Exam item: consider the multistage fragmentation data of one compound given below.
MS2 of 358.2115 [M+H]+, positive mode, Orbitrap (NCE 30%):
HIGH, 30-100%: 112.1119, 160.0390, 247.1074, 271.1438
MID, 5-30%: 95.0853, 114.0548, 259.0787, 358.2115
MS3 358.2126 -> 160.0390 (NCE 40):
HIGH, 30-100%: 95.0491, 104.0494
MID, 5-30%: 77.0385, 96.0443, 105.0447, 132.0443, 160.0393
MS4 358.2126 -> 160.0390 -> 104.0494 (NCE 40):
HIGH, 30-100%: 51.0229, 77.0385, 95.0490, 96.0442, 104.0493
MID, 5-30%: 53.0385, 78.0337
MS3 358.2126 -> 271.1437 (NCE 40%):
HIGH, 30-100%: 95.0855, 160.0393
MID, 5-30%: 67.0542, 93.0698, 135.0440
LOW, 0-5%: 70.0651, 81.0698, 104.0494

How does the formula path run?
C20H28N3O3+ -(C11H22N2O)-> C9H6NO2+ -(C2O2)-> C7H6N+
C20H28N3O3+ -(C4H9NO)-> C16H19N2O2+
formula	C20H27N3O3
smiles	Cc1cc(C(=O)N2CCOCC2)ccc1NC(=O)N1CCC(C2CC2)C1
